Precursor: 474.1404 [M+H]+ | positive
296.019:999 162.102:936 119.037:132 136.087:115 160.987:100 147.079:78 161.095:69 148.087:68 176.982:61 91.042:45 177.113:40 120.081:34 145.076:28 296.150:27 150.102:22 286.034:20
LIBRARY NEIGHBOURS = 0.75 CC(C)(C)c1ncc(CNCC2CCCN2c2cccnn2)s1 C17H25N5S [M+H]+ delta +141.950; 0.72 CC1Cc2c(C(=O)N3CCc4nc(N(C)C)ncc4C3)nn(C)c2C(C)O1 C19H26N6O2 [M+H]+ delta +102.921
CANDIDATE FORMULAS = C22H21F2N5O3S (-0.4 ppm), C20H21ClFN9S (+3.8 ppm), C16H32Cl2F2NO6P (+4.0 ppm); 162 CHNOPSFCl formulas within 5 ppm
FORMULA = C22H21F2N5O3S
PRECURSOR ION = C22H22F2N5O3S+
FRAGMENTS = 296.019 C13H8F2NO3S+; 162.102 C9H12N3+; 160.987 C6H3F2OS+; 147.079 C8H9N3+; 136.087 C7H10N3+
SMILES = Nc1nccc(C2CCCN(C(=O)c3cccc(NS(=O)(=O)c4ccc(F)c(F)c4)c3)C2)n1
INSTRUMENT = Orbitrap ID-X
COLLISION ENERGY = 45% (normalized)
